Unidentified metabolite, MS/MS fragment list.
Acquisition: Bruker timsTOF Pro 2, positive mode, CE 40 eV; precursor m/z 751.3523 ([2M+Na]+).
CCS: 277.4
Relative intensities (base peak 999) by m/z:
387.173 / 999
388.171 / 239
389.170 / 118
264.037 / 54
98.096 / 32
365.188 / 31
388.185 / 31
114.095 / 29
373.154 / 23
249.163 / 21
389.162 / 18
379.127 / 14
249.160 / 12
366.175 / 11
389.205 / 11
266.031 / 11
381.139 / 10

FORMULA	C19H28N2O3S
SMILES	CCS(=O)(=O)N1CCC(NC(=O)Cc2ccc3c(c2)CCCC3)CC1
